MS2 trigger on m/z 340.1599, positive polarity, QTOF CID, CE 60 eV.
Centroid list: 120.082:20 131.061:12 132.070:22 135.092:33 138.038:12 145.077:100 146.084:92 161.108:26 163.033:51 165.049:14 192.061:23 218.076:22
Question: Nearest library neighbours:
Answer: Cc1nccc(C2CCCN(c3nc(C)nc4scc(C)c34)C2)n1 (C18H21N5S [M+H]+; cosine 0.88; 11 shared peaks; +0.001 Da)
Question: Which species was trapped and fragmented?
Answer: [M+H]+
Question: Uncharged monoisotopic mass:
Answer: 339.1518
Question: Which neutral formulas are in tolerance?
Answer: C18H21N5S (+2.5 ppm), C7H21ClF3N9O (+4.9 ppm), C17H25NO4S (+6.5 ppm), C10H19F6N5O (+9.6 ppm); 43 CHNOPSFCl formulas within 10 ppm
Question: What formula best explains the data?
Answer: C18H21N5S
Question: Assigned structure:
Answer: c1(C)sc2ncnc(N3CCCC(c4ccnc(C)n4)C3)c2c1C
